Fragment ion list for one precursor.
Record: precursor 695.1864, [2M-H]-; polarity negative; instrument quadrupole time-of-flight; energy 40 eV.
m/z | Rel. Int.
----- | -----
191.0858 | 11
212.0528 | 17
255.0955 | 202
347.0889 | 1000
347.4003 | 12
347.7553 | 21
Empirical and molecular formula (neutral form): C14H18F2N2O4S. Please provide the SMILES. c1c(F)cc(C(=O)N2CCN(S(=O)(=O)CC)CC2C)c(O)c1F.
